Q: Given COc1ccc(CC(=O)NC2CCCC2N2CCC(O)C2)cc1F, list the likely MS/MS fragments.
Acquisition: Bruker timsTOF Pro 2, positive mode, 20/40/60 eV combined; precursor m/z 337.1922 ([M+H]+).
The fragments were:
67.054 86
77.039 36
84.081 465
88.076 20
105.034 31
139.056 999
154.123 56
184.077 288
250.124 731
337.193 972
